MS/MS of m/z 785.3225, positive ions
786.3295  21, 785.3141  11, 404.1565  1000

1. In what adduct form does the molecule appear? [2M+Na]+
2. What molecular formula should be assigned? C19H22F3N3O2
3. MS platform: Bruker timsTOF Pro 2
4. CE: 20 eV
5. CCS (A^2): 268.6
